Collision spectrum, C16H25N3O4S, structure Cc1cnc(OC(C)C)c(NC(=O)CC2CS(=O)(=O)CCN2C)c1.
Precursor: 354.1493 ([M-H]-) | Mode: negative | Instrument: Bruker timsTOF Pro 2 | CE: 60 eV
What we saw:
63.962 = 11% [O2S-]
77.981 = 2%
78.986 = 12% [CH3O2S-]
90.984 = 3% [C2H3O2S-]
103.995 = 10%
119.026 = 3% [C6H3N2O-]
121.038 = 2%
121.043 = 3%
122.048 = 100%
123.055 = 52% [C6H7N2O-]
149.056 = 6%
